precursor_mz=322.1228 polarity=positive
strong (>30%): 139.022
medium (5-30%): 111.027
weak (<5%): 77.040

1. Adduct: [M+H]+
2. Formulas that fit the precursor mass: C15H19N3O3S (+2.5 ppm), C12H23ClF3NOS (+4.4 ppm), C12H17F2N3O5 (+5.9 ppm), C17H20ClNO3 (+7.3 ppm), C10H17F2N7OS (-8.8 ppm); 52 CHNOPSFCl formulas within 10 ppm
3. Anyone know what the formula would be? C15H19N3O3S
4. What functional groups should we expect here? amide; methoxy; pyrrolidine; thiophene
5. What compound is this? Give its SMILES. COC1CC(c2nnc(C)o2)N(C(=O)c2cc(C)sc2C)C1
6. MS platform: Bruker timsTOF Pro 2
7. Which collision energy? 40 eV
8. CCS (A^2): 172.0
